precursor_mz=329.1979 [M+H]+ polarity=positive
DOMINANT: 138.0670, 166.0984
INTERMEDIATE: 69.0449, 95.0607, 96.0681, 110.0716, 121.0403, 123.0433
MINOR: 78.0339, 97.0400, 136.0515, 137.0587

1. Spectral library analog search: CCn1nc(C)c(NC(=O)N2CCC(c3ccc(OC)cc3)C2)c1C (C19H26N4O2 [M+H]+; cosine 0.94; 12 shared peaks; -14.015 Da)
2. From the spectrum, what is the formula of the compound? C18H24N4O2
3. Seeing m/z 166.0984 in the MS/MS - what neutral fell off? C10H13NO
4. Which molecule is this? N-(1-ethyl-3,5-dimethyl-1H-pyrazol-4-yl)-N'-(2,4,6-trimethylphenyl)ethanediamide
5. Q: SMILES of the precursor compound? C(=O)(Nc1c(C)cc(C)cc1C)C(=O)Nc1c(C)nn(CC)c1C
6. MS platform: Bruker timsTOF Pro 2
7. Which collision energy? 60 eV
8. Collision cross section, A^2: 192.5
